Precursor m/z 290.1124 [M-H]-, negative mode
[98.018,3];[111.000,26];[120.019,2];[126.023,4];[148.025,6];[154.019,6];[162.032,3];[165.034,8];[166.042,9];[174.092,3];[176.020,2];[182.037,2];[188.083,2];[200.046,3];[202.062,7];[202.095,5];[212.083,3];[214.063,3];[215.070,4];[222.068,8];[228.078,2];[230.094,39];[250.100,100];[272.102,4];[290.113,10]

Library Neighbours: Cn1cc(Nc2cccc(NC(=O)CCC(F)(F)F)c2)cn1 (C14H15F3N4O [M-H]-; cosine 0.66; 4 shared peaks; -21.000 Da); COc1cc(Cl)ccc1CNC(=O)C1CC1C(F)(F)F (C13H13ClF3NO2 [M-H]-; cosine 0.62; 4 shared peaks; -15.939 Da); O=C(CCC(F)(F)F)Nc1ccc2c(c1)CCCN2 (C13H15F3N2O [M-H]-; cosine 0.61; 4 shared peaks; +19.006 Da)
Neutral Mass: 291.1195
Candidate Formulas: C12H16F3N3O2 (+0.7 ppm), C14H20ClF2NO (-1.6 ppm), C9H17F4N3O3 (-3.2 ppm), C7H19F2N5O3S (+6.9 ppm), C14H17N3O4 (-7.7 ppm); 24 CHNOPSFCl formulas within 10 ppm
Formula: C12H16F3N3O2
Groups: amide, alcohol, piperidine, pyrazole, trifluoromethyl
Smiles: Cc1[nH]nc(C(F)(F)F)c1C(=O)N1CCCC(C)(O)C1
Name: 3-methyl-1-[5-methyl-3-(trifluoromethyl)-1H-pyrazole-4-carbonyl]piperidin-3-ol
Instrument: Bruker timsTOF Pro 2
Collision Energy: 40 eV
Ccs: 158.5
